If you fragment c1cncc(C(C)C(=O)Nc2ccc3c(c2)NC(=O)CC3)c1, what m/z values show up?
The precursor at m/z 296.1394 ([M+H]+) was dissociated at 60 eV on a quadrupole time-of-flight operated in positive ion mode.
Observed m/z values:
77.0396 / 52 [C6H5+], 78.0354 / 60 [C5H4N+], 79.0426 / 135 [C5H5N+], 93.0577 / 20 [C6H7N+], 94.0659 / 44 [C6H8N+],
106.0661 / 999 [C7H8N+], 121.0769 / 159 [C7H9N2+]
